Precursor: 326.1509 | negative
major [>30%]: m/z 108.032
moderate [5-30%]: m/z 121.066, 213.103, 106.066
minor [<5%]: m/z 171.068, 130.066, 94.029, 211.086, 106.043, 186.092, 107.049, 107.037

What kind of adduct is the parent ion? [M-H]-. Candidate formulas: C18H21N3O3 (-0.4 ppm), C14H25F3NO2P (+2.1 ppm), C13H22ClN7O (+2.3 ppm), C12H23F2N3O5 (-7.3 ppm); 37 CHNOPSFCl formulas within 10 ppm. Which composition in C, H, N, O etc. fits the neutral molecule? C18H21N3O3. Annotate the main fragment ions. 213.103 C13H13N2O-, 121.066 C8H9O-, 108.032 C5H4N2O-. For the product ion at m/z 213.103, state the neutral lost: C5H7NO2. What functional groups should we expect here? amide; benzene ring; pyridine. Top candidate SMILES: CC(=O)NCCC(=O)Nc1cccnc1Oc1cccc(C)c1C. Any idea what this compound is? N-[2-(2,3-dimethylphenoxy)pyridin-3-yl]-3-acetamidopropanamide. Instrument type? Bruker timsTOF Pro 2. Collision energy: 60 eV. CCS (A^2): 192.6.
